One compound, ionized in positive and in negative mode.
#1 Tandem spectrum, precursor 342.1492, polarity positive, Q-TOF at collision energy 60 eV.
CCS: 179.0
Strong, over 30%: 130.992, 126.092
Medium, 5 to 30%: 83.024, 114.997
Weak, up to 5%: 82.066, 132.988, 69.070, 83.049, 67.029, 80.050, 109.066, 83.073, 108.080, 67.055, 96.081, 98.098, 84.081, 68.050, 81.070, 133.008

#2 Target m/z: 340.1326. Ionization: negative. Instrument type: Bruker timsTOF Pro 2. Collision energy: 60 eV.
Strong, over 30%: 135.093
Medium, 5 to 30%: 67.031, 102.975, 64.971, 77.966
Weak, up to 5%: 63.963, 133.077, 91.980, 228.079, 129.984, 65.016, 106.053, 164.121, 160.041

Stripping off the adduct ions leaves 341.1419 from 342.1492 as [M+H]+, 341.1399 from 340.1326 as [M-H]-.
Q: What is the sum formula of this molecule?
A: C15H23N3O4S
Q: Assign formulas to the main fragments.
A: from the [M+H]+ precursor, 130.992 C3H3N2O2S+, 126.092 C7H12NO+, 114.997 C3H3N2OS+, 82.066 C5H8N+, 69.070 C5H9+
Q: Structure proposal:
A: O=C(O)CC1CCCN(S(=O)(=O)c2cnn(C3CCCC3)c2)C1
